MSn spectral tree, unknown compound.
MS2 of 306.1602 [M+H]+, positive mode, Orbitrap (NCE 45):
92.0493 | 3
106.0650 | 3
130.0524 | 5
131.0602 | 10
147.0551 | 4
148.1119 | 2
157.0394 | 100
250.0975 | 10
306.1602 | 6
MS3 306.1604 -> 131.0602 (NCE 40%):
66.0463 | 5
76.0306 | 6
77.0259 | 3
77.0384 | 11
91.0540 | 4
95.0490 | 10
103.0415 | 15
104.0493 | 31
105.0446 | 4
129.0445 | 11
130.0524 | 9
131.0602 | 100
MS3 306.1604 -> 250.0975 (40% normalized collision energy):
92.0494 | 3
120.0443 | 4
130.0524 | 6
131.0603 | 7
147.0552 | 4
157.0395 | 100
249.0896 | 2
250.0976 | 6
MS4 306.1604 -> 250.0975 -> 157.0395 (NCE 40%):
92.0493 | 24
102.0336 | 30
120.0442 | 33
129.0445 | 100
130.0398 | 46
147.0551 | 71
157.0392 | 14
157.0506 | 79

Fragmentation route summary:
C19H20N3O+ -(C11H13NO)-> C8H7N2+
C19H20N3O+ -(C4H8)-> C15H12N3O+ -(C6H7N)-> C9H5N2O+
So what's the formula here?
C19H19N3O
What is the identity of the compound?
N-(4-butylphenyl)quinoxaline-6-carboxamide
Elucidated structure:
CCCCc1ccc(NC(=O)c2ccc3nccnc3c2)cc1
